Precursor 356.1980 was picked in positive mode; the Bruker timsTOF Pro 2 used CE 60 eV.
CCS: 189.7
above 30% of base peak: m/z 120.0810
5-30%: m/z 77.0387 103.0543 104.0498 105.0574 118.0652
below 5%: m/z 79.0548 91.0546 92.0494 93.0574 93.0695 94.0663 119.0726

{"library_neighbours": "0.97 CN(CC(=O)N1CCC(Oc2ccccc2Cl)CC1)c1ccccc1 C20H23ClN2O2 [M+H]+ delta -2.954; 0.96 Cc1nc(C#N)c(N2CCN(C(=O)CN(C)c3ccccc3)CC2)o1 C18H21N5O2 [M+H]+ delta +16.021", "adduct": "[M+H]+", "formula": "C20H25N3O3", "precursor_ion": "C20H26N3O3+", "smiles": "C(=O)(CN(C)c1ccccc1)N1CCC(NC(=O)c2occc2C)CC1"}
